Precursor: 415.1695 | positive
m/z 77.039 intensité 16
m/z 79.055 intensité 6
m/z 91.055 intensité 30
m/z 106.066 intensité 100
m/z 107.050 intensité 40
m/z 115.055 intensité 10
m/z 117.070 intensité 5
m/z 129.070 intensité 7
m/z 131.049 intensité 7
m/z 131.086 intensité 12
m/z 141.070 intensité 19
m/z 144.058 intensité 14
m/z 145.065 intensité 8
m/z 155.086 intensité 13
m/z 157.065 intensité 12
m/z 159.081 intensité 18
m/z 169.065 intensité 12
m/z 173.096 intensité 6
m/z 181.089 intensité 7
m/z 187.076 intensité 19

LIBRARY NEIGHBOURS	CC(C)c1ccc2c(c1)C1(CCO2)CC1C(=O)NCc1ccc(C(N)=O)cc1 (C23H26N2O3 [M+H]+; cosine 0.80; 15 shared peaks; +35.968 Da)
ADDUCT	[M+H]+
CANDIDATE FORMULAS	C22H23F5O2 (+1.0 ppm), C22H26N2O4S (+2.2 ppm), C18H30F3O3PS (+4.1 ppm), C11H27F4N6O2PS (+7.8 ppm); 159 CHNOPSFCl formulas within 10 ppm
FORMULA	C22H26N2O4S
FRAGMENTS	187.076 C12H11O2+; 159.081 C11H11O+; 144.058 C10H8O+; 141.070 C11H9+; 107.050 C7H7O+; 106.066 C7H8N+; 91.055 C7H7+; 77.039 C6H5+
SMILES	c1(CNC(=O)C2CC23CCOc2ccc(C(C)C)cc23)ccc(S(N)(=O)=O)cc1
INSTRUMENT	Bruker timsTOF Pro 2
COLLISION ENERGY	60 eV
CCS	198.8
